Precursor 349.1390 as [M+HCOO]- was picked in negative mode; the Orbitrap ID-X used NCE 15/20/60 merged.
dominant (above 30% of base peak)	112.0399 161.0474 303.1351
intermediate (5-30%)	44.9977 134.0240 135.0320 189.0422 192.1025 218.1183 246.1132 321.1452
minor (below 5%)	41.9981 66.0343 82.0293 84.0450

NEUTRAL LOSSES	CH2O2 (formic acid from the adduct) to 303.1351
FORMULA	C16H20N2O4
RDBE	8
GROUPS	lactone; urea; benzene ring; morpholine; pyrrolidine
SMILES	CCCCOc1ccc(NC(=O)N2CC3CC2C(=O)O3)cc1
